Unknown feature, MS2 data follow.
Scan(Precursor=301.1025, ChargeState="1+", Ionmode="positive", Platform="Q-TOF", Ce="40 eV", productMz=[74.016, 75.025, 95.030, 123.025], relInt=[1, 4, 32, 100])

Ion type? [M+H]+. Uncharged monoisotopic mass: 300.0944. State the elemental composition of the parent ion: C13H18FN2O3S+. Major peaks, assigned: 123.025 C7H4FO+; 95.030 C6H4F+. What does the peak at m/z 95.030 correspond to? C6H4F+. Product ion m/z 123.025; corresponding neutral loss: C6H14N2O2S. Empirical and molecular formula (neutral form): C13H17FN2O3S. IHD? 6. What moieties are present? amide; sulfonamide; benzene ring; pyrrolidine; aryl fluoride. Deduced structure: CCNS(=O)(=O)C1CCN(C(=O)c2ccc(F)cc2)C1.
